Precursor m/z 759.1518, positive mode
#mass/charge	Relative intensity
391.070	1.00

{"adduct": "[2M+Na]+", "neutral_mass": "368.0806", "formula": "C17H15F3N2O2S", "instrument": "Bruker timsTOF Pro 2", "collision_energy": "40 eV", "ccs": "261.0"}
